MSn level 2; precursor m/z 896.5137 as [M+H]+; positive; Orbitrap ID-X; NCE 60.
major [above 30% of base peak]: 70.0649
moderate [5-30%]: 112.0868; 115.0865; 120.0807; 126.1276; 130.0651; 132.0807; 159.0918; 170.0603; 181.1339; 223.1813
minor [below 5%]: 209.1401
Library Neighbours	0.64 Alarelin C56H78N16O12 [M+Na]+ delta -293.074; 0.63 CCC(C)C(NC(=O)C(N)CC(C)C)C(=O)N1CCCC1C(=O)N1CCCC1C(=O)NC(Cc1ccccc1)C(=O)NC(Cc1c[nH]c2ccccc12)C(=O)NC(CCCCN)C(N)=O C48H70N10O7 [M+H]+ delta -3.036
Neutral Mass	895.5068
Formula	C47H65N11O7
Precursor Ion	C47H66N11O7+
Fragments	170.0603 C11H8NO+; 159.0918 C10H11N2+; 132.0807 C9H10N+; 130.0651 C9H8N+; 120.0807 C8H10N+; 70.0649 C4H8N+
Groups	amide; lactam; guanidine; benzene ring; indole; pyrrolidine
Smiles	CC(=O)NC(Cc1ccccc1)C(=O)NC1CCCNC(=O)C(CCCN=C(N)N)NC(=O)C(Cc2c[nH]c3ccccc23)NC(=O)C(CC2CCCCC2)NC(=O)C2CCCN2C1=O
Name	PMX-53
